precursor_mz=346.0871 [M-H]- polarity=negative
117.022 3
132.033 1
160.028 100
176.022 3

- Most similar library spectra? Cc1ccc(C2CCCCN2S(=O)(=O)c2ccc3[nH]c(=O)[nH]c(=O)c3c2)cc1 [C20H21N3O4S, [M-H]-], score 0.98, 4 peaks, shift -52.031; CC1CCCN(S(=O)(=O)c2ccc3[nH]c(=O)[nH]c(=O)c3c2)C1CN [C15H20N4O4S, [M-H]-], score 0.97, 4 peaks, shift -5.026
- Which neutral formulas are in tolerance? C16H17N3O4S (+1.2 ppm), C17H13N7S (-2.7 ppm), C14H19FNO6P (+2.8 ppm), C10H20Cl2FN5O3 (+4.8 ppm), C8H22ClN7O2S2 (-6.1 ppm); 86 CHNOPSFCl formulas within 10 ppm
- Which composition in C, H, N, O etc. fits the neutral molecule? C16H17N3O4S
- MS2 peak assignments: 160.028 C8H4N2O2-
- Double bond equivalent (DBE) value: 10
- Identify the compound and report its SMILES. c1c(S(=O)(=O)N2CC3C4CCC(C4)C32)ccc2[nH]c(=O)[nH]c(=O)c12
- Instrument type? Bruker timsTOF Pro 2
- CE: 60 eV
- Collision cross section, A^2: 180.7
